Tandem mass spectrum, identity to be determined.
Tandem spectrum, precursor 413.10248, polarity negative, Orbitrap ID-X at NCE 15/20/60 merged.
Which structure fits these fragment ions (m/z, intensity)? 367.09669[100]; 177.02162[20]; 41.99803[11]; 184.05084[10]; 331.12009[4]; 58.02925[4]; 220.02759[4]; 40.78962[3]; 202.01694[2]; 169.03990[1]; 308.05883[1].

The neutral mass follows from [M+HCOO]- as 413.10248 - 44.9982 = 368.1043 Da.
Of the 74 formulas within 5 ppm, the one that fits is C19H17ClN4O2 (+0.7 ppm, RDBE 13).
Annotated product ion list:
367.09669 C19H16ClN4O2-, loss of formic acid from the adduct (CH2O2)
331.12009 C19H15N4O2-, loss of CH3ClO2
220.02759 C10H7ClN3O-, loss of C10H11NO3
184.05084 C10H6N3O-, loss of C10H12ClNO3
177.02162 C9H6ClN2-, loss of C11H12N2O4
58.02925 C2H4NO-, loss of C18H14ClN3O3
41.99803 CNO-, loss of C19H18ClN3O3; cyanate
For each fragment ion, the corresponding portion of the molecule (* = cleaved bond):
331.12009 *c1ccccc1-c1[nH]ncc1C(=O)NC(CC(N)=O)c1ccccc1
220.02759 *NC(=O)c1cn[nH]c1-c1ccccc1Cl
184.05084 *NC(=O)c1cn[nH]c1-c1ccccc1*
177.02162 *c1cn[nH]c1-c1ccccc1Cl
Identified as NC(=O)CC(NC(=O)c1cn[nH]c1-c1ccccc1Cl)c1ccccc1 (molecular formula C19H17ClN4O2).
